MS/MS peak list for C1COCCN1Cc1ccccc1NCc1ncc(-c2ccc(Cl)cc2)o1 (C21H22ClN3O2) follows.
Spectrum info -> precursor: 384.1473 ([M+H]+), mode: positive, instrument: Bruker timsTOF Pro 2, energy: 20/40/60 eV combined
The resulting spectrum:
384.1478 | 3 (C21H23ClN3O2+) / 297.0802 | 100 (C17H14ClN2O+) / 180.0217 | 30 (C9H7ClNO+)
157.0767 | 4 (C10H9N2+) / 152.0268 | 3 (C8H7ClN+) / 137.0161 | 5
130.0653 | 3 (C9H8N+) / 129.0580 | 4 (C9H7N+) / 125.0158 | 10 (C7H6Cl+)
118.0656 | 37 (C8H8N+) / 117.0577 | 7 (C8H7N+) / 91.0548 | 5 (C7H7+)
